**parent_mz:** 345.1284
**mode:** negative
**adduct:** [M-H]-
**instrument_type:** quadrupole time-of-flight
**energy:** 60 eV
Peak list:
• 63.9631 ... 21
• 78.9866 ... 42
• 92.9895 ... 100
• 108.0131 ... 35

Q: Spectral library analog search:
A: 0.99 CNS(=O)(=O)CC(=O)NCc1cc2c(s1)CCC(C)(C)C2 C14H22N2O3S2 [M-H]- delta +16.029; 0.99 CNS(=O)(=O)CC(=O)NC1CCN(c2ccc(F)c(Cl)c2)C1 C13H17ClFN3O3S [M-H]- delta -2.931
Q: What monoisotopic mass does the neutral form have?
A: 346.1351
Q: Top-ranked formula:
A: C18H22N2O3S
Q: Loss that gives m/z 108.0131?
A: C16H15NO
Q: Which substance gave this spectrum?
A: N-(1-{[1,1'-biphenyl]-4-yl}propan-2-yl)-2-(methylsulfamoyl)acetamide
Q: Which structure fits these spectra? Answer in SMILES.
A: CNS(=O)(=O)CC(=O)NC(C)Cc1ccc(-c2ccccc2)cc1
